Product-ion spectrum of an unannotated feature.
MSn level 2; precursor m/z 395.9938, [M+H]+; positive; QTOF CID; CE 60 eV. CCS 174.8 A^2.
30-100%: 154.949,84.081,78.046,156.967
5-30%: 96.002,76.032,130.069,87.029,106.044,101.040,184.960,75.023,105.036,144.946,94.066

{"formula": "C13H18BrNO4S2", "smiles": "COc1ccc(Br)cc1S(=O)(=O)N1CCS(=O)CC(C)C1"}
